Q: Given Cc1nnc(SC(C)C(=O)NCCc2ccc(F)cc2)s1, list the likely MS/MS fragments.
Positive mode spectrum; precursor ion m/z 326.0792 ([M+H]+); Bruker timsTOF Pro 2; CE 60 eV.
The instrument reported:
M/Z;Intensity
159.004;8
123.061;54
121.044;4
109.045;8
103.055;100
101.017;14
99.001;10
97.045;4
83.061;5
77.039;32
Ion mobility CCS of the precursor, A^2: 165.3
